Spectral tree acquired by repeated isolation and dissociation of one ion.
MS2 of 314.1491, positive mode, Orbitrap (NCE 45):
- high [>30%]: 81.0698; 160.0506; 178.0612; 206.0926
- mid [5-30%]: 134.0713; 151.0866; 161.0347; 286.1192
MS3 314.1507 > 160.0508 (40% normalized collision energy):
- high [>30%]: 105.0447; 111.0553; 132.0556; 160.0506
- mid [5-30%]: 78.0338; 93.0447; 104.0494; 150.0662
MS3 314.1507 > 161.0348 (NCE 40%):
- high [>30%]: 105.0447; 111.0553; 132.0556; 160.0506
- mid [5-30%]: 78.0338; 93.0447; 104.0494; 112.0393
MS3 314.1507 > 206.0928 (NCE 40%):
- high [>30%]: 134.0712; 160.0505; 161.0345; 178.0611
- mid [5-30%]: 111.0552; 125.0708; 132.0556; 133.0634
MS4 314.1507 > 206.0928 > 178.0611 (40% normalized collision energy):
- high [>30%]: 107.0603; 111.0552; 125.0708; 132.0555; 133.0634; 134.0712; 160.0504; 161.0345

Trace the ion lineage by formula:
C17H20N3O3+ -(C9H14O2)-> C8H6N3O+
C17H20N3O3+ -(C9H15NO)-> C8H5N2O2+
C17H20N3O3+ -(C7H8O)-> C10H12N3O2+ -(C2H4)-> C8H8N3O2+
Adduct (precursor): [M+H]+. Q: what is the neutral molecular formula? C17H19N3O3. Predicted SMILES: CCOC(=O)c1cnn2ccc(NC(=O)C3CC=CCC3)cc12.
